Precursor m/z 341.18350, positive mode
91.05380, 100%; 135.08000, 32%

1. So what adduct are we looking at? [M+Na]+
2. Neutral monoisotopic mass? 318.1943
3. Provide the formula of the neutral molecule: C18H26N2O3
4. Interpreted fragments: 135.08000 C9H11O+, 91.05380 C7H7+
5. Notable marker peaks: 91.05380 = benzyl/tropylium
6. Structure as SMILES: CCOc1ccccc1CNC(=O)CN1CCCCCCC1=O
7. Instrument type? Orbitrap ID-X
8. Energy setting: 60% (normalized)
